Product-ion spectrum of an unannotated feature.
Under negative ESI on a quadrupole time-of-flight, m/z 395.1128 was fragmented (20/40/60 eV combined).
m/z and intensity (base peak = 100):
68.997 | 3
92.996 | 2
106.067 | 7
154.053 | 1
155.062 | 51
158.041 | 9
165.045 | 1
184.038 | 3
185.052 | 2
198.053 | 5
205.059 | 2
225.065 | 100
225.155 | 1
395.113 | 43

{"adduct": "[M-H]-", "formula": "C21H15F3N4O", "smiles": "c1nn(-c2ccccc2C)c(C(F)(F)F)c1C(=O)Nc1ccc2ncccc2c1"}
